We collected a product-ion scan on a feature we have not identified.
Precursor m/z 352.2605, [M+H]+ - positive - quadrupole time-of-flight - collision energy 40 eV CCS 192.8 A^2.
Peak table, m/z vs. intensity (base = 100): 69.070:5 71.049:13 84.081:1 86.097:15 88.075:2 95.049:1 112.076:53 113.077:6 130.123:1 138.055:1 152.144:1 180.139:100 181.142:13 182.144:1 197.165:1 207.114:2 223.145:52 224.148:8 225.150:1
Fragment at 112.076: C6H10NO+
Identify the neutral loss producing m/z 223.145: C7H15NO
Based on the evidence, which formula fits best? C19H33N3O3
Functional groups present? amide; urea; piperidine
2D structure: CC(C)OC1(C)CC1NC(=O)NC1CCC(C(=O)N2CCCCC2)C1
